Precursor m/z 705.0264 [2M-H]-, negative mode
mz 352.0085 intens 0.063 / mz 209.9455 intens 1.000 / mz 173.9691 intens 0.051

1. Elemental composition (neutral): C12H16ClNO5S2
2. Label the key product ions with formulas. 352.0085 C12H15ClNO5S2-, 209.9455 C5H5ClNO2S2-, 173.9691 C5H4NO2S2-
3. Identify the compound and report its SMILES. Cc1cc(S(=O)(=O)NCC2(C(=O)O)CCOCC2)sc1Cl
4. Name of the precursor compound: 4-[(5-chloro-4-methylthiophene-2-sulfonamido)methyl]oxane-4-carboxylic acid
5. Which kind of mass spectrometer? Bruker timsTOF Pro 2
6. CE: 60 eV
7. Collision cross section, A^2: 239.2
